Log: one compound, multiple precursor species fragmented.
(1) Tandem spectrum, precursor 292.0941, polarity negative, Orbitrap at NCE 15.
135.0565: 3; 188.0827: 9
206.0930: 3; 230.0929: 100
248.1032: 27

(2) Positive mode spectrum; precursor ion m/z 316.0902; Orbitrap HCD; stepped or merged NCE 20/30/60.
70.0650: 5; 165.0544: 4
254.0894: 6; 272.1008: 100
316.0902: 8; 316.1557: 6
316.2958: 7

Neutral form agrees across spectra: 293.1014 from 292.0941 as [M-H]-, 293.1010 from 316.0902 as [M+Na]+.
Question: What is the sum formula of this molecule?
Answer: C13H15N3O5
Question: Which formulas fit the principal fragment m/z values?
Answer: from the [M-H]- precursor, 248.1032 C12H14N3O3-; 230.0929 C12H12N3O2-; 188.0827 C10H10N3O-; 135.0565 C7H7N2O-
Question: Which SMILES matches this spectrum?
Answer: c1(NC(=O)C(C)NC(=O)CC(=O)O)ccccc1C(N)=O
Question: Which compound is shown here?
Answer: 3-[[1-(2-carbamoylanilino)-1-oxopropan-2-yl]amino]-3-oxopropanoic acid
